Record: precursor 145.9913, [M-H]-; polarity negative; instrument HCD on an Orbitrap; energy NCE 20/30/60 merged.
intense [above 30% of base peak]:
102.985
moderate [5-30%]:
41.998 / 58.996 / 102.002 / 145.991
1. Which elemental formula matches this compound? C4H5NO3S
2. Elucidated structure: C(=O)(O)C1CSC(=O)N1
3. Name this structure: Procysteine
